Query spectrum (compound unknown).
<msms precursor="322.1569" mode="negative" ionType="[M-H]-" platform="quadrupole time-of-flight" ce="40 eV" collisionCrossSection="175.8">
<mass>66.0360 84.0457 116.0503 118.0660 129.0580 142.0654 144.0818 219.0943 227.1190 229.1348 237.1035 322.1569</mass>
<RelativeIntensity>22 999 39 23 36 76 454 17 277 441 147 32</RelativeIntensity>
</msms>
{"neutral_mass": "323.1634", "precursor_ion": "C19H20N3O2-", "fragments": "229.1348 C14H17N2O-; 144.0818 C10H10N-; 84.0457 C4H6NO-", "formula": "C19H21N3O2", "rdbe": "11", "groups": "amide, lactam, benzene ring", "smiles": "O=C1CCCN1CCC1CN(C(=O)c2ccc[nH]2)c2ccccc21"}
